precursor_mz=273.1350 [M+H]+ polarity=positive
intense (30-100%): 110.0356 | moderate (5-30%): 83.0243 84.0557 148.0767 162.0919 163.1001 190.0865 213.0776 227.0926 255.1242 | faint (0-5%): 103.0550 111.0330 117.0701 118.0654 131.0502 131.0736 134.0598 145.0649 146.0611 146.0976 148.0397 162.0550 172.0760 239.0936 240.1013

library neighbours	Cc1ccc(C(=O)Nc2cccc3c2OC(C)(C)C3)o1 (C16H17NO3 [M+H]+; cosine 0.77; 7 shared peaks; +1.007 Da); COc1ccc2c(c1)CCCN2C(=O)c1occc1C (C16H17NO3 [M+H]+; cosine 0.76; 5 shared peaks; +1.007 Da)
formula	C14H16N4O2
groups	amide; phenol; benzene ring
name	4-methyl-1-(1-methyl-1H-1,2,4-triazole-3-carbonyl)-1,2,3,4-tetrahydroquinolin-8-ol
smiles	CC1CCN(C(=O)c2ncn(C)n2)c2c(O)cccc21
instrument	Bruker timsTOF Pro 2
collision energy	40 eV
ccs	156.8
